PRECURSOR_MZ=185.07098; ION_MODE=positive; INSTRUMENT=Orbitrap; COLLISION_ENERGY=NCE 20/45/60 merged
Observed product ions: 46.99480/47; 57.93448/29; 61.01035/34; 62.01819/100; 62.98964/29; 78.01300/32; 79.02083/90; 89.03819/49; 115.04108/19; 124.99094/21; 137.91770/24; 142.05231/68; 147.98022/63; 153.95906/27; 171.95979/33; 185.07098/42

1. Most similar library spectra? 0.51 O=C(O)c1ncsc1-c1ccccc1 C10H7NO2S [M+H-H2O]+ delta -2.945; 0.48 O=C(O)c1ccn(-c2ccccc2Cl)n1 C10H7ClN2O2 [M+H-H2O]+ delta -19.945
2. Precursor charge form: [M+H-H2O]+
3. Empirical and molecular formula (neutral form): C11H10N2O2
4. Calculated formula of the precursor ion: C11H9N2O+
5. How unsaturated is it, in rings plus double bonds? 8
6. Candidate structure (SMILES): Cc1cc(C(=O)O)nn1-c1ccccc1
